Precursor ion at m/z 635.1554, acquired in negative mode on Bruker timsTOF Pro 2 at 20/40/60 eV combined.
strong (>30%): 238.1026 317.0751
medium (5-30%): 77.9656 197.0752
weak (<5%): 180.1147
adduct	[2M-H]-
formula	C11H18N4O3S2
precursor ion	C22H35N8O6S4-
groups	amide; sulfonamide; piperidine; thiazole
smiles	Cc1ncc(CNC(=O)C2CCN(S(N)(=O)=O)CC2)s1
